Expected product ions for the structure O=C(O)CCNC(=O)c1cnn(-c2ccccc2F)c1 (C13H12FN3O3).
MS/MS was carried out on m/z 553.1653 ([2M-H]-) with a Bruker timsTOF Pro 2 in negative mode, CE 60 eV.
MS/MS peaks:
**S, > 30 %** 141.0462 [C9H5N2-]; 161.0522 [C9H6FN2-]; 177.0469; 204.0567; 276.0789 [C13H11FN3O3-]
**M, 5–30 %** 134.0408
